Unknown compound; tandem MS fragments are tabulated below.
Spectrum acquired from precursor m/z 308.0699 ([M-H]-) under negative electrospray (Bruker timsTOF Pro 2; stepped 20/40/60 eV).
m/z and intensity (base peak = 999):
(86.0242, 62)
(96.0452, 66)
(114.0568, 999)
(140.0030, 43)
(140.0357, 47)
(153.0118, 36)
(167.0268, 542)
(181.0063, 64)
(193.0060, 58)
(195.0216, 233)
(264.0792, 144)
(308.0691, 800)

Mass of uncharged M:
309.0768
Proposed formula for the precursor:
C15H15ClNO4-
Note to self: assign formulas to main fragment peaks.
264.0792 C14H15ClNO2-; 195.0216 C10H8ClO2-; 167.0268 C9H8ClO-; 114.0568 C5H8NO2-; 96.0452 C5H6NO-
Which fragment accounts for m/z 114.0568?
C5H8NO2-
Detected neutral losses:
CO2 (carbon dioxide) to 264.0792
Molecular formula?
C15H16ClNO4
Number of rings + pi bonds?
8
Substructures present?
carboxylic acid; amide; benzene ring; aryl chloride
Structure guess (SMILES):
O=C(NC1(C(=O)O)CCC1)C1COc2ccc(Cl)cc2C1
